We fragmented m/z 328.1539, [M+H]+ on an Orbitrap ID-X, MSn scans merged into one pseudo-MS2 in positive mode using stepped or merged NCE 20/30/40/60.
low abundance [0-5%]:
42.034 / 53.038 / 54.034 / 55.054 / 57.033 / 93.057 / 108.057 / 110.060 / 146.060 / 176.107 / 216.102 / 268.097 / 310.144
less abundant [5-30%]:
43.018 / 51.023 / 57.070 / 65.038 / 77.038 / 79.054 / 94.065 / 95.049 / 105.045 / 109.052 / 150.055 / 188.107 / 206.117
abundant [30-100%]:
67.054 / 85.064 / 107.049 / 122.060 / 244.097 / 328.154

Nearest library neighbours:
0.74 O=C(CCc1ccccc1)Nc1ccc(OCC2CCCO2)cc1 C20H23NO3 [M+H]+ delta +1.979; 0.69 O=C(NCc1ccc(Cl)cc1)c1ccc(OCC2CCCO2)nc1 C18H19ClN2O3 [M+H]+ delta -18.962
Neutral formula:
C19H21NO4
Which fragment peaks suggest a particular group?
77.038 = phenyl, 57.070 = butyl cation
Connectivity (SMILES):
c1c(NC(=O)COc2ccccc2)cccc1OCC1CCCO1
